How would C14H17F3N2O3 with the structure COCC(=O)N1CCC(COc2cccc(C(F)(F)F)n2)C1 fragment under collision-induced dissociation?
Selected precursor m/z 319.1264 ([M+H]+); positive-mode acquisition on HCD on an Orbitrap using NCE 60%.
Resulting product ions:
45.0333,100 C2H5O+
96.0804,66 C6H10N+
98.0960,46 C6H12N+
84.0804,28 C5H10N+
70.0648,26 C4H8N+
44.0493,18 C2H6N+
164.0317,14 C6H5F3NO+
82.0648,14 C5H8N+
42.0336,12 C2H4N+
55.0540,12 C4H7+
67.0539,6 C5H7+
69.0696,6 C5H9+
56.0492,6 C3H6N+
216.0632,5 C10H9F3NO+
83.0726,4 C5H9N+
162.0359,4
53.0383,4 C4H5+
91.0539,3
68.0491,3 C4H6N+
